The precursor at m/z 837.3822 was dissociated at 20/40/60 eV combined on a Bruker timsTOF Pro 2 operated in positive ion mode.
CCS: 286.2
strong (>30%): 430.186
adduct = [2M+Na]+
formula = C22H25N5O3
